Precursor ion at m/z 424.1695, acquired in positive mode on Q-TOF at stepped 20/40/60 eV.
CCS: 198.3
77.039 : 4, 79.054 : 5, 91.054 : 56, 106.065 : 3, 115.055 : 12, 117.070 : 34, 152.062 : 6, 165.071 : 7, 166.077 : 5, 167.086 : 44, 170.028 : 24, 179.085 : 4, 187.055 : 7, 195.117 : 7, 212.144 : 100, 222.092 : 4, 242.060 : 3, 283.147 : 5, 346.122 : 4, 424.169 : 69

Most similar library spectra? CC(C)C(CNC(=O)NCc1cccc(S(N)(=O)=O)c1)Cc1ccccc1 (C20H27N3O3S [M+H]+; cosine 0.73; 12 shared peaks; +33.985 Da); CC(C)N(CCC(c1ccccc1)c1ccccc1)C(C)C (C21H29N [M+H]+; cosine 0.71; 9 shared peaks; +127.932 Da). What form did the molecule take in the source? [M+H]+. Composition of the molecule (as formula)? C23H25N3O3S. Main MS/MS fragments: 212.144 C15H18N+, 170.028 C7H8NO2S+, 167.086 C13H11+, 117.070 C9H9+, 91.054 C7H7+. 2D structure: NS(=O)(=O)c1cccc(CNC(=O)NCCC(c2ccccc2)c2ccccc2)c1. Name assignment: 1-(3,3-diphenylpropyl)-3-[(3-sulfamoylphenyl)methyl]urea.
